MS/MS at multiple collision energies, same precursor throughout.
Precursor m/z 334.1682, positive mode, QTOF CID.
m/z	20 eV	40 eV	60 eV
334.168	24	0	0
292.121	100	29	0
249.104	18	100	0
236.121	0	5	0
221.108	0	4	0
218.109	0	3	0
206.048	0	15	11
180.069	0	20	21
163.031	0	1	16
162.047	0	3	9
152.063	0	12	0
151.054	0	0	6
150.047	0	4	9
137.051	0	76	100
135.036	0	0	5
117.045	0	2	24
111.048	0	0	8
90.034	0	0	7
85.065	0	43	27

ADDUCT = [M+H]+
FRAGMENTS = 292.121 C13H15FN5O2+, 206.048 C8H5FN5O+, 180.069 C7H7FN5+, 85.065 C5H9O+
FORMULA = C16H20FN5O2
SMILES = CC1CCOC1C(=O)Nc1ccc(-c2nnnn2C(C)C)c(F)c1
